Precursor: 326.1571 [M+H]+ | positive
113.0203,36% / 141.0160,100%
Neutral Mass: 325.1489
Formula: C17H21F2NO3
Precursor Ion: C17H22F2NO3+
Groups: amide, benzene ring, piperidine, aryl fluoride
Smiles: O=C(c1ccc(F)cc1F)N1CCC(OCC2CCOC2)CC1
Instrument: Bruker timsTOF Pro 2
Collision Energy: 60 eV
Ccs: 166.3
